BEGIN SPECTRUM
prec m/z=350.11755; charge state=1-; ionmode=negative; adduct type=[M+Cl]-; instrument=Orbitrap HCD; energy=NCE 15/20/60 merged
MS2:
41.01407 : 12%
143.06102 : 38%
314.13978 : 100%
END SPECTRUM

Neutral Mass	315.1484
Formula	C19H17N5
Fragments	314.13978 C19H16N5-, 143.06102 C9H7N2-, 41.01407 CHN2-
Neutral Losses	ClH (hydrogen chloride) to 314.13978
Smiles	CC(N=C(NC#N)Nc1cccc2ncccc12)c1ccccc1
